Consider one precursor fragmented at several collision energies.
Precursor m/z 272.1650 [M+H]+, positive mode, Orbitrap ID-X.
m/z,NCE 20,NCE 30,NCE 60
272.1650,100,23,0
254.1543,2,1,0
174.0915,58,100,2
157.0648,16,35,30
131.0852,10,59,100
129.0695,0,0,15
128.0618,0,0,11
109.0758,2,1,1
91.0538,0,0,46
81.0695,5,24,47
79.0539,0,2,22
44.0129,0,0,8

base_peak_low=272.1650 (C17H22NO2+); base_peak_high=131.0852 (C10H11+)
FORMULA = C17H21NO2
SMILES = C1=Cc2ccc(C(=O)NC3CCC(O)CC3)cc2CC1
